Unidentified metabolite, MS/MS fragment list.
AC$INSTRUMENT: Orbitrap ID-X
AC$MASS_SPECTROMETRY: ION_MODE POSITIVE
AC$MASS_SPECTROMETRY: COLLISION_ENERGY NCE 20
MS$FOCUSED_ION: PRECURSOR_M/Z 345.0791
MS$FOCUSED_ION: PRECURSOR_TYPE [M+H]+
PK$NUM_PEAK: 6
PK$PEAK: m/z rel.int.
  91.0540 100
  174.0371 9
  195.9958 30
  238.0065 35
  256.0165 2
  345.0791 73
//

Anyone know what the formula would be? C18H14ClFN2O2
Write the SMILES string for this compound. Cc1onc(-c2c(F)cccc2Cl)c1C(=O)NCc1ccccc1
Compound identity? N-benzyl-3-(2-chloro-6-fluorophenyl)-5-methyl-1,2-oxazole-4-carboxamide
